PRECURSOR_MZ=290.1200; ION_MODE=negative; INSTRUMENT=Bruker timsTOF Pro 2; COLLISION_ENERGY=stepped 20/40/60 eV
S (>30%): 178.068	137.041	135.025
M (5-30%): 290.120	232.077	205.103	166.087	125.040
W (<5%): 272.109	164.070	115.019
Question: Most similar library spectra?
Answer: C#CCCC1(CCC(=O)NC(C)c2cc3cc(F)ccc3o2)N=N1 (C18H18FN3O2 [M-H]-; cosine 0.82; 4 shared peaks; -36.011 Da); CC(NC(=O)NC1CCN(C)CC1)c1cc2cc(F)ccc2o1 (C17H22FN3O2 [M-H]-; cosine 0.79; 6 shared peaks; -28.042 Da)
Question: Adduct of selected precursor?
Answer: [M-H]-
Question: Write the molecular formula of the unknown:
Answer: C16H18FNO3
Question: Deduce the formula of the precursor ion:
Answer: C16H17FNO3-
Question: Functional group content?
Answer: amide; alcohol; benzene ring; furan; aryl fluoride
Question: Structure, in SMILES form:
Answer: CC(NC(=O)C1CC(C)(O)C1)c1cc2cc(F)ccc2o1
